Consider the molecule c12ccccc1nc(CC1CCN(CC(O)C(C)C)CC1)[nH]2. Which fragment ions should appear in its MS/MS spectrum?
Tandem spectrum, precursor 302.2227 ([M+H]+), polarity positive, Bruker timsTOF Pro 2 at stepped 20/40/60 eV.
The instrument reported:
302.2245 100
284.2130 4
199.1239 46
185.1080 3
171.0924 5
168.1392 9
145.0769 12
132.0691 12
131.0610 6
96.0816 5
